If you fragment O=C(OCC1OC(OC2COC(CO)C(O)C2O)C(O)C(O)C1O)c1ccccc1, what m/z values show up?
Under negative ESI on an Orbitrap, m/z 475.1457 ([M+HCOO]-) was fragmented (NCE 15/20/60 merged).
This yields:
intense [>30%]: 121.0291. moderate [5-30%]: 307.1015; 429.1377. faint [<5%]: 44.9978.
